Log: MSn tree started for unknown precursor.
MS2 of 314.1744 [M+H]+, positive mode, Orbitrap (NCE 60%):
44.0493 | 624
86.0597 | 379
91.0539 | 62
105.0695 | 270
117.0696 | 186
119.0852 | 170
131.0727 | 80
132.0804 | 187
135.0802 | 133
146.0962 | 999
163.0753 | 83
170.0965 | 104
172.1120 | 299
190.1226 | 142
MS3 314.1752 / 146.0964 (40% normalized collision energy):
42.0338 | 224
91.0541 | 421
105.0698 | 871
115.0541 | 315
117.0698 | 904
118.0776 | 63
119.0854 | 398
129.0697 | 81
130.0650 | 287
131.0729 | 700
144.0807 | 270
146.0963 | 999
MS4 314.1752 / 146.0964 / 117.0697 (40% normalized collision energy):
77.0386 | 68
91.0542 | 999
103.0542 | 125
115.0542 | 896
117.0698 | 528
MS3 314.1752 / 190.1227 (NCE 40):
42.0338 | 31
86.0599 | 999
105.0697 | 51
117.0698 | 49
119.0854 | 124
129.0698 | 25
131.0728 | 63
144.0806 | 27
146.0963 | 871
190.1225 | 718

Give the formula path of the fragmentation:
C19H24NO3+, minus C9H12O3 gives C10H12N+, minus CH3N gives C9H9+
C19H24NO3+, minus C7H8O2 gives C12H16NO+
{"formula": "C19H23NO3", "smiles": "COc1cccc(OCC(O)CN2CCc3ccccc3C2)c1"}
